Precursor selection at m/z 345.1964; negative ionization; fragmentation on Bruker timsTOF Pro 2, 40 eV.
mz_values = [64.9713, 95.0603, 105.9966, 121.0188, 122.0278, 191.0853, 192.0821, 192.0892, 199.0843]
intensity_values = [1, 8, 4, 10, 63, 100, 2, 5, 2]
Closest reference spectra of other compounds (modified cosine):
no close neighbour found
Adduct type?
[M-H]-
Monoisotopic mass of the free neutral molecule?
346.2039
Which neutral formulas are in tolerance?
C15H30N4O3S (-0.5 ppm), C12H29ClF2N6O (-6.5 ppm), C22H31ClO (-7.7 ppm); 27 CHNOPSFCl formulas within 10 ppm
What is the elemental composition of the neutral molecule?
C15H30N4O3S
Which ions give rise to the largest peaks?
191.0853 C7H15N2O2S-, 122.0278 C3H8NO2S-, 105.9966 C2H4NO2S-, 95.0603 C5H7N2-
double_bond_equivalents:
3
Structure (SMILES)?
CC(C)NS(=O)(=O)C1CCN(C(=O)NC2CCC(N(C)C)C2)C1
